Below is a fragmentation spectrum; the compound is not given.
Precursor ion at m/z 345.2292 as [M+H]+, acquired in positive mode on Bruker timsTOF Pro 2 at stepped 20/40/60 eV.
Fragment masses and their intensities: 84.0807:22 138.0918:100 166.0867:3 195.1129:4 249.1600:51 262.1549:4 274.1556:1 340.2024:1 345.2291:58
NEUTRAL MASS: 344.2212
PRECURSOR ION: C19H29N4O2+
FORMULA: C19H28N4O2
SMILES: C(C1CCCN1C(=O)C1CC(=O)N(CC2CC2)C1)n1nc(C)cc1C
